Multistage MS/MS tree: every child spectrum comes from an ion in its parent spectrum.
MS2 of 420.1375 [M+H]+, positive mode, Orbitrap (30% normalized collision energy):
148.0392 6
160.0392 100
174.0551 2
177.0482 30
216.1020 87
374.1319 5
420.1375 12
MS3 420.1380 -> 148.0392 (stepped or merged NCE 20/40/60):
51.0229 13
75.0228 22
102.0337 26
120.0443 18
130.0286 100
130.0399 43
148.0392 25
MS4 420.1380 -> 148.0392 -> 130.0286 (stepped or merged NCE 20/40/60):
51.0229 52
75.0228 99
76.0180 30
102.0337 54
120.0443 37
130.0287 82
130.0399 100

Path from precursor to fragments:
C23H22N3O3S+ -(C15H16N2OS)-> C8H6NO2+ -(H2O)-> C8H4NO+
FORMULA: C23H21N3O3S
SMILES: CC(C)CC(C(=O)Nc1nc(-c2ccccc2)cs1)N1C(=O)c2ccccc2C1=O
